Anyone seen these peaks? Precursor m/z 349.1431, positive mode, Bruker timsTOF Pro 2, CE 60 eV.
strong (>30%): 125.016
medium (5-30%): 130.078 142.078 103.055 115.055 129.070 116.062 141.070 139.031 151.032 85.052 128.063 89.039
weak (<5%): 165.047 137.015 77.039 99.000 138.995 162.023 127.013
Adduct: [M+H]+
Formula: C17H21ClN4O2
Fragments: 142.078 C11H10+; 130.078 C10H10+; 125.016 C7H6Cl+
Diagnostic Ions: 125.016 = chlorobenzyl
Smiles: CC(C)n1ncnc1NC(=O)C1(c2ccccc2Cl)CCOCC1
